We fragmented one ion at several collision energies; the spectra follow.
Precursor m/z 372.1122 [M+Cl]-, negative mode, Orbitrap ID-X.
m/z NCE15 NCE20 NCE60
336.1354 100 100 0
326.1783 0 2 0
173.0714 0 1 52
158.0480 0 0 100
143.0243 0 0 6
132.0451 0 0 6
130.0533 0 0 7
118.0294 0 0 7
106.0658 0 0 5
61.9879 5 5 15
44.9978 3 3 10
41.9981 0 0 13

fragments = 336.1354 C19H18N3O3-; 173.0714 C10H9N2O-; 41.9981 CNO-
formula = C19H19N3O3
smiles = c1c(CO)ccc(C)c1NC(=O)c1cc(-c2cccc(OC)c2)n[nH]1
